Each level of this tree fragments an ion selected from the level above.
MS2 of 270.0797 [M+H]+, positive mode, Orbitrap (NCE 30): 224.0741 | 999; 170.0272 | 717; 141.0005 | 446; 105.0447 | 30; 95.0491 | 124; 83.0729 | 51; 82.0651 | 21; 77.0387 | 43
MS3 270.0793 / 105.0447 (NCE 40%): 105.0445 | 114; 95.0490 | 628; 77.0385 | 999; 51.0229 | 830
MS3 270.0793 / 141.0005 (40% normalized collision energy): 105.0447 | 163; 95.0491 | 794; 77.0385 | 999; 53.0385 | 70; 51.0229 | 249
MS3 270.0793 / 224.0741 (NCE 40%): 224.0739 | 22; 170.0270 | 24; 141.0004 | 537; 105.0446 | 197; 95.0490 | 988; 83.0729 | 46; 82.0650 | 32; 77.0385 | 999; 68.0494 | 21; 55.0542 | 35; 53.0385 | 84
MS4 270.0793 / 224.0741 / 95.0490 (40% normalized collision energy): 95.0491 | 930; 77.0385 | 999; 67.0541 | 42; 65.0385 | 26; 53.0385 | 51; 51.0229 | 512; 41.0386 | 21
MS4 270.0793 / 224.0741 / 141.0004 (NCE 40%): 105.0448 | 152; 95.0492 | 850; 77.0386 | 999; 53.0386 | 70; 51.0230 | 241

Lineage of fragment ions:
C12H16NO4S+, minus C6H11NO2 gives C6H5O2S+
C12H16NO4S+, minus CH2O2 gives C11H14NO2S+, minus C5H7NOS gives C6H7O+
C12H16NO4S+, minus CH2O2 gives C11H14NO2S+, minus C5H9N gives C6H5O2S+
- Determine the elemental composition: C12H15NO4S
- Top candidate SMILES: O=C(O)C1CCCN(S(=O)(=O)c2ccccc2)C1
